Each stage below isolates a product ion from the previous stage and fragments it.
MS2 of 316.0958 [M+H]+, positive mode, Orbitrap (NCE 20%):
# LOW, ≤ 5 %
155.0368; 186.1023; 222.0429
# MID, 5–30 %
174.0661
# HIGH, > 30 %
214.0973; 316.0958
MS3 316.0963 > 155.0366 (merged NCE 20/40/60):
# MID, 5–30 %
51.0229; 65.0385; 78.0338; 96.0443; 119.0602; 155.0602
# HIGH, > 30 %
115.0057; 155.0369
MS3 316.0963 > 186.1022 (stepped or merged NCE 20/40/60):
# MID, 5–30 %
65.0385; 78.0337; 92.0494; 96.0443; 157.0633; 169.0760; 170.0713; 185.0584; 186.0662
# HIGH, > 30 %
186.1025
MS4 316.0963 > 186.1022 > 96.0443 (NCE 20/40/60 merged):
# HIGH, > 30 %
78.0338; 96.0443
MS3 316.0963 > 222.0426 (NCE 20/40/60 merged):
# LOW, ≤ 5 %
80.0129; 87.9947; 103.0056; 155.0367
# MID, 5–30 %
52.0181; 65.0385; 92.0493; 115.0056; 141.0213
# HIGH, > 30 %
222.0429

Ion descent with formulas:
C15H15ClN5O+ -(C8H7N3O)-> C7H8ClN2+
C15H15ClN5O+ -(C4H3ClN2O)-> C11H12N3+
1. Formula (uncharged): C15H14ClN5O
2. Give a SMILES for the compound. O=c1cc(N2CC(Cn3cc(Cl)cn3)C2)nc2ccccn12
3. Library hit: 2-{3-[(4-chloro-1H-pyrazol-1-yl)methyl]azetidin-1-yl}-4H-pyrido[1,2-a]pyrimidin-4-one
